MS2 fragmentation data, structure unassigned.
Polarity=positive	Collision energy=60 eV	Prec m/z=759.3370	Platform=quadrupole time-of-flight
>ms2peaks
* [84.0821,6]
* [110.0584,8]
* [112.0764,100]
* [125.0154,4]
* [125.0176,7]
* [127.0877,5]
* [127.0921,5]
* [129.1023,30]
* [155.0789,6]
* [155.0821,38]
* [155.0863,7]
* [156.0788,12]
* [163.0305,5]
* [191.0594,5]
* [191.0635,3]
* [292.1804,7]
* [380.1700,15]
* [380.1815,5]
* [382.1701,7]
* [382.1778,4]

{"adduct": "[2M+H]+", "neutral_mass": "379.1663", "precursor_ion": "C38H53Cl2N6O6+", "fragments": "163.0305 C10H8Cl+, 155.0863 C12H11+, 155.0821 C7H11N2O2+, 129.1023 C6H13N2O+, 127.0877 C6H11N2O+, 112.0764 C6H10NO+, 110.0584 C6H8NO+, 84.0821 C5H10N+", "diagnostic_ions": "125.0154 = chlorobenzyl, 84.0821 = tetrahydropyridinium (piperidine type)", "formula": "C19H26ClN3O3", "rdbe": "8", "groups": "amide; urea; benzene ring; piperidine; aryl chloride", "smiles": "O1CCC(CNC(=O)N2CCC(C(N)=O)CC2)(c2cccc(Cl)c2)CC1"}
